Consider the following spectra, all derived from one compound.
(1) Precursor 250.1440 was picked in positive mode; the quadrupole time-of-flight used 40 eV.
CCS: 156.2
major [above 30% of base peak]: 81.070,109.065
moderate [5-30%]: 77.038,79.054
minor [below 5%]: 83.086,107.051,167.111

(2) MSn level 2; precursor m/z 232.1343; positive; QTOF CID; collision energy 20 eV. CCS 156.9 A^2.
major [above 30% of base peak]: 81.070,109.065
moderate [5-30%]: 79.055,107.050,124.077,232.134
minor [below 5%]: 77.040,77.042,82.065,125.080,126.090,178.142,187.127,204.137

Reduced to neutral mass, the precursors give 249.1367 from 250.1440 as [M+H]+, 249.1376 from 232.1343 as [M+H-H2O]+.
Deduce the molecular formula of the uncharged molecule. C14H19NO3. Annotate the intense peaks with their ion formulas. from the [M+H]+ precursor, 109.065 C7H9O+; 81.070 C6H9+; 79.054 C6H7+; 77.038 C6H5+. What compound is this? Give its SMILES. O=C(O)C1CC1C1CC1NC(=O)C12CCCC1C2.
